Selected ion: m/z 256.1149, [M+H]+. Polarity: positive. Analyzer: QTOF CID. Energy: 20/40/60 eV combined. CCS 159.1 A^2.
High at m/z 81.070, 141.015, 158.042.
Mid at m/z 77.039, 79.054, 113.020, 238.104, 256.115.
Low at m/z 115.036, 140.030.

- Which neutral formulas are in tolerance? C8H21N3O2S2 (+0.4 ppm), C8H13N7O3 (-1.4 ppm), C13H15F2NO2 (+2.1 ppm), C6H12F3N7O (+8.2 ppm); 15 CHNOPSFCl formulas within 10 ppm
- What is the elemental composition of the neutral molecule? C13H15F2NO2
- Assigned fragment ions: 238.104 C13H14F2NO+; 158.042 C7H6F2NO+; 141.015 C7H3F2O+; 113.020 C6H3F2+; 81.070 C6H9+; 79.054 C6H7+; 77.039 C6H5+
- Which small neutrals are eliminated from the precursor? H2O (water) to 238.104
- how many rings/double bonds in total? 6
- Which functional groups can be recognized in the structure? amide; alcohol; benzene ring; aryl fluoride
- What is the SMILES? C(=O)(NC1CCC(O)CC1)c1cc(F)cc(F)c1
